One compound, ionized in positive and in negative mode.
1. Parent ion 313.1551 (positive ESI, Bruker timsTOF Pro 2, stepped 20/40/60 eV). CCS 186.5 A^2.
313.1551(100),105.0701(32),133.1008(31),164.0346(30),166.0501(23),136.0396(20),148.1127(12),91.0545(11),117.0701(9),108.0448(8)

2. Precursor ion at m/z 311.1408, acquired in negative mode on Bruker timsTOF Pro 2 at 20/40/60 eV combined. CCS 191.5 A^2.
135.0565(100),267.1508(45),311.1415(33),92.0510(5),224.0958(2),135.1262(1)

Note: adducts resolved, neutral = 312.1478 from 313.1551 as [M+H]+, 312.1481 from 311.1408 as [M-H]-.
- Formula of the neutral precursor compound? C18H20N2O3
- Major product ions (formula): from the [M+H]+ precursor, 166.0501 C8H8NO3+; 164.0346 C8H6NO3+; 136.0396 C7H6NO2+; 133.1008 C10H13+; 105.0701 C8H9+
- Assigned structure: Cc1ncc(C(=O)O)cc1C(=O)NCc1ccc(C(C)C)cc1
